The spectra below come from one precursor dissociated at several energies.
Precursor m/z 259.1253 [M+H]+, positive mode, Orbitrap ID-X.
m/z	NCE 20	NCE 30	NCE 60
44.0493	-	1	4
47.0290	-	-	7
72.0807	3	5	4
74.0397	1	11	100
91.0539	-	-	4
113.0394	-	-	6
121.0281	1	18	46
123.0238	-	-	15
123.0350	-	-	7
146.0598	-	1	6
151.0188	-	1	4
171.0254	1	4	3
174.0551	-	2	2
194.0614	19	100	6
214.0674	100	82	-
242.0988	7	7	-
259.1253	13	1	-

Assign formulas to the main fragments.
214.0674 C10H10F2NO2+, 194.0614 C10H9FNO2+, 123.0238 C7H4FO+, 121.0281 C7H5O2+
Identify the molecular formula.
C12H16F2N2O2
Structure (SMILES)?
CCNCCNC(=O)c1ccccc1OC(F)F
